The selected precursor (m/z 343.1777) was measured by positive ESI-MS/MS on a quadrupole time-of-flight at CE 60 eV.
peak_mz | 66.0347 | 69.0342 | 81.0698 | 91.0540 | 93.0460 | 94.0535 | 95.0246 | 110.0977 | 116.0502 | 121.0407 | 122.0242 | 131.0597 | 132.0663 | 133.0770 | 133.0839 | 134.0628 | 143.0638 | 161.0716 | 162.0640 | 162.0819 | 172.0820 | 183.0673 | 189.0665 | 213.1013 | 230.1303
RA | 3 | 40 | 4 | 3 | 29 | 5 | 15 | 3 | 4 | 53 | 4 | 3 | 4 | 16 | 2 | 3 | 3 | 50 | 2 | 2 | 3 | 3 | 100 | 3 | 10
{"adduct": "[M+H]+", "formula": "C18H22N4O3", "smiles": "NC(=O)C1C2CCCC2CN1C(=O)c1ccnc(NC(=O)C2CC2)c1"}
